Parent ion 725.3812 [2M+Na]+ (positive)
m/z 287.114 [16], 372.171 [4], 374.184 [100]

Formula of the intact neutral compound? C21H25N3O2. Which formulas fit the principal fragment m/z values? 374.184 C21H25N3NaO2+. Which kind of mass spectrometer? Bruker timsTOF Pro 2. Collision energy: 20/40/60 eV combined. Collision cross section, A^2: 256.9.
